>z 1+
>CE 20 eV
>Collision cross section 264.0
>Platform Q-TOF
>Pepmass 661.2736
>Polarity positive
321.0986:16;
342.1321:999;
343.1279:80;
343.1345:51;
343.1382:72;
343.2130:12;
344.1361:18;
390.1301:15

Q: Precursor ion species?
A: [2M+Na]+
Q: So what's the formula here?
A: C17H21NO5
